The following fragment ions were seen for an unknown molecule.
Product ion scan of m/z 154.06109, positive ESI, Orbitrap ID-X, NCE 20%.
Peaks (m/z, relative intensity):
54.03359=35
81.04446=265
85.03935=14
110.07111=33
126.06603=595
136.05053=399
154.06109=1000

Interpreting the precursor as [M+H]+ gives M = 154.06109 - 1.0073, i.e. 153.0538 Da.
C6H7N3O2 (-0.1 ppm, RDBE 5) is the single formula within the 5 ppm limit.
Fragment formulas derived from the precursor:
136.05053 C6H6N3O+, loss of water (H2O)
126.06603 C5H8N3O+, loss of carbon monoxide (CO)
110.07111 C5H8N3+, loss of carbon dioxide (CO2)
81.04446 C4H5N2+, loss of C2H3NO2
Substructure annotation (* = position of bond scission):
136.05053 *C(=O)c1cnc(NC)cn1
110.07111 *c1cnc(NC)cn1
81.04446 *c1cnc(*)cn1
Annotated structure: 5-(methylamino)pyrazine-2-carboxylic acid (C6H7N3O2), CNc1cnc(C(=O)O)cn1
